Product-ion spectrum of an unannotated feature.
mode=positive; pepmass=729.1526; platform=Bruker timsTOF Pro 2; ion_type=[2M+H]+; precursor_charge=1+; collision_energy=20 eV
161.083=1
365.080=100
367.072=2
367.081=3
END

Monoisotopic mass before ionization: 364.0727. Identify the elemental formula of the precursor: C38H27Cl2N8O4+. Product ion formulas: 365.080 C19H14ClN4O2+. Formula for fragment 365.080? C19H14ClN4O2+. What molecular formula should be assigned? C19H13ClN4O2. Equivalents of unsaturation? 15. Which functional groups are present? amide, phenol, benzene ring, aryl chloride. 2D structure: O=C(Nc1cccc(-c2nnc[nH]2)c1)c1cc(Cl)c2ccccc2c1O. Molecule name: 4-chloro-1-hydroxy-N-[3-(4H-1,2,4-triazol-3-yl)phenyl]naphthalene-2-carboxamide.
